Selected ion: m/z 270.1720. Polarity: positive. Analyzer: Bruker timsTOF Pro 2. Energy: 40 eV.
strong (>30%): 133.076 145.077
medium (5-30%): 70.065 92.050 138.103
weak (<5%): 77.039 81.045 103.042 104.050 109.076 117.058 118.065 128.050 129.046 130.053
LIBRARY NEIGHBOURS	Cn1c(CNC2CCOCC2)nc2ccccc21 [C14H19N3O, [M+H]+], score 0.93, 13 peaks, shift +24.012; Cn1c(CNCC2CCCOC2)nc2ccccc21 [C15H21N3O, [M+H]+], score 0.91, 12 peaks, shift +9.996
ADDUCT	[M+H]+
FORMULA	C15H19N5
GROUPS	secondary amine, benzene ring, imidazole, pyrazole
SMILES	CC(Cn1cccn1)NCc1nc2ccccc2n1C
NAME	[(1-methyl-1H-1,3-benzodiazol-2-yl)methyl][1-(1H-pyrazol-1-yl)propan-2-yl]amine
